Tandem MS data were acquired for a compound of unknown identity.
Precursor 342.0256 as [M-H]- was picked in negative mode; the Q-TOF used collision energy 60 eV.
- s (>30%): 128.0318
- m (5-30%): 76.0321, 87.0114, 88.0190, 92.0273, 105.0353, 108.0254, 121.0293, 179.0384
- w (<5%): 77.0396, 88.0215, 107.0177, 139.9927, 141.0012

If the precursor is [M-H]-, then M = 342.0256 + 1.0073 = 343.0329 Da.
Accurate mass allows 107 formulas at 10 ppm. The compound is C14H11F2NO5S (+0.8 ppm, 9 rings plus double bonds).
Breaking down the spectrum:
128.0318 C6H4F2N-, loss of C8H6O5S
121.0293 C7H5O2-, loss of C7H5F2NO3S
108.0254 C6H3FN-, loss of C8H7FO5S
92.0273 C6H4O-, loss of C8H6F2NO4S
88.0190 C6H2N-, loss of C8H8F2O5S
87.0114 C6HN-, loss of C8H9F2O5S
76.0321 C6H4-, loss of C8H6F2NO5S
So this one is 5-[(2,5-difluorophenyl)sulfamoyl]-2-methoxybenzoic acid, C14H11F2NO5S, with SMILES O=C(O)c1cc(S(=O)(=O)Nc2cc(F)ccc2F)ccc1OC.
